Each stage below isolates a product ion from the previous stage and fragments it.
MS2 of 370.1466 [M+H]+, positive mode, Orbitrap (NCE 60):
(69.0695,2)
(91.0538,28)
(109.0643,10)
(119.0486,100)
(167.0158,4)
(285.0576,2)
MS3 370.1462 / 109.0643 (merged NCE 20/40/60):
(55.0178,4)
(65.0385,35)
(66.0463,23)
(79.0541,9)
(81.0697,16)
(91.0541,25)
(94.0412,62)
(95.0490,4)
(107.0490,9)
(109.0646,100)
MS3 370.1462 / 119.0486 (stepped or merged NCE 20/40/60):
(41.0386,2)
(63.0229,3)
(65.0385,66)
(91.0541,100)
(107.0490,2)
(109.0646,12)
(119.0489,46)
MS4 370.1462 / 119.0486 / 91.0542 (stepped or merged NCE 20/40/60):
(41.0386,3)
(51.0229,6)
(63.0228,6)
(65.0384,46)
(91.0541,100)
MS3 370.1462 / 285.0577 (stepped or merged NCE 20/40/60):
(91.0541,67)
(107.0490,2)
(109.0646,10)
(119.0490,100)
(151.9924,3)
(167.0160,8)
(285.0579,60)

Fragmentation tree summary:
C21H24NO3S+, minus C14H15NO2S gives C7H9O+
C21H24NO3S+, minus C13H17NO2S gives C8H7O+, minus CO gives C7H7+
C21H24NO3S+, minus C5H11N gives C16H13O3S+
1. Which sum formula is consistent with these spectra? C21H23NO3S
2. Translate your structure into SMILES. COc1ccc(C(=S)N2CCCCC2)cc1OC(=O)c1cccc(C)c1
